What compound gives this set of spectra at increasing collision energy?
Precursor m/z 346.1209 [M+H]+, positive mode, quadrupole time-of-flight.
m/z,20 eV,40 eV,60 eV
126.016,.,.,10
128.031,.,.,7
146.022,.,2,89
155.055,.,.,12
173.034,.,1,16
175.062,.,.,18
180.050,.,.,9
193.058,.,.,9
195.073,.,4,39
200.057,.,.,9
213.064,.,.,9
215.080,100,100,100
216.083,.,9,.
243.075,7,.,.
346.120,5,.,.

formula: C15H18F3N3OS
smiles: O=C(C1CCCN1c1cccc(C(F)(F)F)n1)N1CCSCC1
